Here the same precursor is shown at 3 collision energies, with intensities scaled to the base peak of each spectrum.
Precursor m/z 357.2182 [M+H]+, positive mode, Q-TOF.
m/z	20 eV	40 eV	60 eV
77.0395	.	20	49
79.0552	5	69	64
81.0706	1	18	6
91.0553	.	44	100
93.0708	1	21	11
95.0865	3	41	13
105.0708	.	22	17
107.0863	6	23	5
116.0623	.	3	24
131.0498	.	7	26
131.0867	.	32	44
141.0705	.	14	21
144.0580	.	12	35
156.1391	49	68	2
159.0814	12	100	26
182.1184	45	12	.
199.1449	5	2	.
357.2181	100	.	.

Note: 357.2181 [C21H29N2O3+] is the top peak at low CE, replaced by 91.0553 [C7H7+] once the energy is high.
Main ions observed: 182.1184 C10H16NO2+, 159.0814 C11H11O+, 156.1391 C9H18NO+, 144.0580 C10H8O+, 141.0705 C11H9+, 131.0867 C10H11+, 131.0498 C9H7O+, 116.0623 C9H8+
Formula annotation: C21H28N2O3
Compound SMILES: COCC1(C2CCC2)CN(C(=O)NCCc2c(C)oc3ccccc23)C1
What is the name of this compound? 3-cyclobutyl-3-(methoxymethyl)-N-[2-(2-methyl-1-benzofuran-3-yl)ethyl]azetidine-1-carboxamide
